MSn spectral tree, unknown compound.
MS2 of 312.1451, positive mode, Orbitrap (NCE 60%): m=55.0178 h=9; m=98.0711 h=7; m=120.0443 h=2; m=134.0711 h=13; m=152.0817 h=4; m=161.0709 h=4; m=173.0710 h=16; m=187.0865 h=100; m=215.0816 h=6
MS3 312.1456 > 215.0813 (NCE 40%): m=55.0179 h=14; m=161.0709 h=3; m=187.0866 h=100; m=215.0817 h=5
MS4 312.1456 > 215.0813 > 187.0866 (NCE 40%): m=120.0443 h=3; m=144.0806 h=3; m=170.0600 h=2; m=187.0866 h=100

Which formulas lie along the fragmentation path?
C16H18N5O2+ -(C4H7N3)-> C12H11N2O2+ -(CO)-> C11H11N2O+
1. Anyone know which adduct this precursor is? [M+H]+
2. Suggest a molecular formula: C16H17N5O2
3. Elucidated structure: Cn1cc(NC(=O)CCCc2nc(=O)c3ccccc3[nH]2)cn1
